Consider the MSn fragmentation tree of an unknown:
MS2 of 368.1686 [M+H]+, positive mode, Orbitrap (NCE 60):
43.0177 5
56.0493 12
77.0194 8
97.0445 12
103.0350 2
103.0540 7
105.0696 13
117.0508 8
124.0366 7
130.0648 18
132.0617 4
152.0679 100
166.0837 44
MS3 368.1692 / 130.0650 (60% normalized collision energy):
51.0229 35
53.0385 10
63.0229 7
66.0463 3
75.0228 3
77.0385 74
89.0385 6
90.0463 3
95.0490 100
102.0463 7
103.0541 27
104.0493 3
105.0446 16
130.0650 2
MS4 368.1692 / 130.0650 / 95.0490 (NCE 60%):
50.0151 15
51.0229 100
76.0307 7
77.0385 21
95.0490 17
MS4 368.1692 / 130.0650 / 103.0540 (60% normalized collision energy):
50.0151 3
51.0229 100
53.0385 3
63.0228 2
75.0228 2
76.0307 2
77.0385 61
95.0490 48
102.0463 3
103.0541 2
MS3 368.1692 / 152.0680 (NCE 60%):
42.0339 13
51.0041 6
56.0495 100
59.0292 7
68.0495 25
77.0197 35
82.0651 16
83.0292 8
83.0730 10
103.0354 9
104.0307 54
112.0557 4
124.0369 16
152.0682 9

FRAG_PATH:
C17H21F3N5O+, minus C11H12N4O gives C6H9F3N+
{"formula": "C17H20F3N5O", "smiles": "Cc1ccc(Cc2nnn(CC(=O)N3CCCC(C(F)(F)F)C3)n2)cc1"}
